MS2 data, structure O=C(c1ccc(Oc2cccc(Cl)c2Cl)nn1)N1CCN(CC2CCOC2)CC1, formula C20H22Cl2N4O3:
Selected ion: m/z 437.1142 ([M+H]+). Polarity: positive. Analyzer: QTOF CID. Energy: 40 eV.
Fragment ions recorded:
high, above 30% of base peak: 128.1075,310.0154,336.0309. mid, 5-30%: 265.9895,266.9730,306.0202,324.0304,365.0583,394.0730,419.1043,437.1163. low, below 5%: 160.9563,238.9719,267.0083,308.0043.
Collision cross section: 199.0
